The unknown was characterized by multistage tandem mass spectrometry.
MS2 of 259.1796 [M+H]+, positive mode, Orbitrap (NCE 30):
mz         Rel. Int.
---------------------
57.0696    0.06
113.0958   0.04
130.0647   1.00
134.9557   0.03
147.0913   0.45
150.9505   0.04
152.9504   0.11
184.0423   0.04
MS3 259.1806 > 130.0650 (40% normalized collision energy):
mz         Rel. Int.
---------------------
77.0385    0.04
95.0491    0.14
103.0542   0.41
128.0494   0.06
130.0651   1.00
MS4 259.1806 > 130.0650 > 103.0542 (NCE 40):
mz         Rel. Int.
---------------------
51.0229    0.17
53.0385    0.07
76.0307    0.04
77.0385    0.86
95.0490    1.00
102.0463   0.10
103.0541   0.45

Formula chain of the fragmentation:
C16H23N2O+ -(C7H15NO)-> C9H8N+ -(CHN)-> C8H7+
Write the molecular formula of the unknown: C16H22N2O
Candidate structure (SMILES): c12ccccc1[nH]c(C)c2NC(=O)CCC(C)(C)C
